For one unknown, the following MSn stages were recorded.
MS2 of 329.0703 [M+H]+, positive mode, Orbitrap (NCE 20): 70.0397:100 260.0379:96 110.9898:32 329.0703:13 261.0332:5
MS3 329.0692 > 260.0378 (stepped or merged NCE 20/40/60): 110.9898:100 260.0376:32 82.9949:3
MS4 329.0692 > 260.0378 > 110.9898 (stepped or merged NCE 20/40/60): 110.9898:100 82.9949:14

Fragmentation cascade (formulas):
C15H13N4O3S+ -(C2H3N3)-> C13H10NO3S+ -(C8H7NO2)-> C5H3OS+
From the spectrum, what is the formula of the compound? C15H12N4O3S. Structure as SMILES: COc1cc(C=Nn2cnnc2)ccc1OC(=O)c1cccs1.
